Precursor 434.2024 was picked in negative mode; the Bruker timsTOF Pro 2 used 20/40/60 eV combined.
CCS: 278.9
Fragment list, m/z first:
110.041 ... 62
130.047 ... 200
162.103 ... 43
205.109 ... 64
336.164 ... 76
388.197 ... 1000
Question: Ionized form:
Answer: [M+HCOO]-
Question: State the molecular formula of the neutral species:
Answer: C17H26F3N5O2
Question: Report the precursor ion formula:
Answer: C18H27F3N5O4-
Question: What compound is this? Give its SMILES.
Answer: C(F)(F)(F)C1(OC)CCN(C(=O)NC2CCc3nnc(C(C)C)n3C2)CC1
